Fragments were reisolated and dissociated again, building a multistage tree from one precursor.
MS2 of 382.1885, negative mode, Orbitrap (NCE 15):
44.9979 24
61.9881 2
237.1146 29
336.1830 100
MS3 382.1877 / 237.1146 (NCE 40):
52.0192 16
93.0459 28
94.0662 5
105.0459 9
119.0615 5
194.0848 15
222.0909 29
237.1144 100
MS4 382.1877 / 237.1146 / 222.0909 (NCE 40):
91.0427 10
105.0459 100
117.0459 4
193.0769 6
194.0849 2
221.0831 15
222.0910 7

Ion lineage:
C20H24N5O3-, minus C6H11NO3 gives C14H13N4-, minus CH3 gives C13H10N4-
Q: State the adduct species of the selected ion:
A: [M+HCOO]-
Q: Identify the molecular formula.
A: C19H23N5O
Q: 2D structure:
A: CCCCNC(=O)Cc1c(C)nc2nc(-c3ccccc3)nn2c1C
Q: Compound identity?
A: N-BUTYL-2-{5,7-DIMETHYL-2-PHENYL-[1,2,4]TRIAZOLO[1,5-A]PYRIMIDIN-6-YL}ACETAMIDE
